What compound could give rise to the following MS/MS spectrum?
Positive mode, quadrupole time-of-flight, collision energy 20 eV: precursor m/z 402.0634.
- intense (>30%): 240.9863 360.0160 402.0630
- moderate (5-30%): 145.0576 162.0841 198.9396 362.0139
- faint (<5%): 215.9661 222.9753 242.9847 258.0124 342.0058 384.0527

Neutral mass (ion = [M+H]+): 402.0634 - 1.0073 = 401.0561 Da.
Allowing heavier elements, C16H18BrF2N3O2 fits at +2.7 ppm (RDBE 8).
Going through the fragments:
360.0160 C13H13BrF2N3O2+, loss of propene (C3H6)
240.9863 C10H10BrO2+, loss of C6H9F2N3
198.9396 C7H4BrO2+, loss of C9H15F2N3
162.0841 C6H10F2N3+, loss of C10H9BrO2
145.0576 C6H7F2N2+, loss of C10H12BrNO2
The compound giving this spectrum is 4-bromo-N-{2-[1-(difluoromethyl)-1H-imidazol-2-yl]ethyl}-2-(propan-2-yloxy)benzamide, C16H18BrF2N3O2, SMILES CC(C)Oc1cc(Br)ccc1C(=O)NCCc1nccn1C(F)F.
